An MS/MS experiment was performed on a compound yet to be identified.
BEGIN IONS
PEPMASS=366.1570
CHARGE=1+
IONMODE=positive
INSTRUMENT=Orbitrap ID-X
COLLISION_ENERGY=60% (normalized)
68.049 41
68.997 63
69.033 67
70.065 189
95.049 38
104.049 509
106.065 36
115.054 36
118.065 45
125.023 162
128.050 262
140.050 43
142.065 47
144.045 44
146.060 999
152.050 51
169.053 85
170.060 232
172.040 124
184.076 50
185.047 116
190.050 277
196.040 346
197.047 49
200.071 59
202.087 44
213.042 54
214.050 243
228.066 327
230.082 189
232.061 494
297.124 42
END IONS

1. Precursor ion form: [M+H]+
2. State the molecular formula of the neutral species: C19H19N5O3
3. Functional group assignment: amide; methoxy; benzene ring; pyridine; pyrrolidine
4. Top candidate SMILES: COc1cc(=O)n(-c2ccccc2)cc1C(=O)N1CCC(n2nccn2)C1
